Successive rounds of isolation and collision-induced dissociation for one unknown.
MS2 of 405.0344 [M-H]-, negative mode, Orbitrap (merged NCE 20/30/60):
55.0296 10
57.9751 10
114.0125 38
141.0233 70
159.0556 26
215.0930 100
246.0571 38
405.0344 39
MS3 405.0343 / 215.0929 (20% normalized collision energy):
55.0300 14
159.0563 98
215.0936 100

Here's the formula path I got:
C18H15Cl2N4OS-, minus C7H4Cl2S gives C11H11N4O-
{"formula": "C18H16Cl2N4OS", "smiles": "Cn1c(CNC(=O)c2ccccc2)nnc1SCc1ccc(Cl)c(Cl)c1"}
